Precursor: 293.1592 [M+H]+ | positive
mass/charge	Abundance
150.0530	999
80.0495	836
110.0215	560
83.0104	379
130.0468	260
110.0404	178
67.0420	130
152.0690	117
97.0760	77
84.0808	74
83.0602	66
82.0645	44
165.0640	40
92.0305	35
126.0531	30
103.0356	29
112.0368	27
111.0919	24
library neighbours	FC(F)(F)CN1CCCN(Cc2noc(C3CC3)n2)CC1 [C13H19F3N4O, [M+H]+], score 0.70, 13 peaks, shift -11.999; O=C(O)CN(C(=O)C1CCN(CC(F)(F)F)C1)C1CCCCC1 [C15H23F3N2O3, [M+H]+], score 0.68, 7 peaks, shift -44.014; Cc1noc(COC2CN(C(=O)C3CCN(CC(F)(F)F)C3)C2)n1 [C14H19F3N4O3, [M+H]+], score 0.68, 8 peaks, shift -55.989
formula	C12H19F3N4O
fragments	150.0530 C6H7F3N+, 130.0468 C6H6F2N+, 110.0215 C3H3F3N+, 83.0104 C2H2F3+, 80.0495 C5H6N+
name	N-[(5-ethyl-1,2,4-oxadiazol-3-yl)methyl]-N-methyl-1-(2,2,2-trifluoroethyl)pyrrolidin-3-amine
smiles	CCc1nc(CN(C)C2CCN(CC(F)(F)F)C2)no1
instrument	Bruker timsTOF Pro 2
collision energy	60 eV
ccs	160.2
